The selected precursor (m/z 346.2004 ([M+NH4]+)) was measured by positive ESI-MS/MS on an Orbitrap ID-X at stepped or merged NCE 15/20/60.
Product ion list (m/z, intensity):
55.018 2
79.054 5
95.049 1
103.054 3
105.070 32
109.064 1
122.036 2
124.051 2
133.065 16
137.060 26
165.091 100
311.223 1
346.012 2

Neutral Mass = 328.1675
Fragments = 165.091 C10H13O2+, 137.060 C8H9O2+, 105.070 C8H9+
Formula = C20H24O4
Class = Phenols / Methoxyphenols
Smiles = C=CCc1ccc(OC(C)Cc2ccc(O)c(OC)c2)c(OC)c1
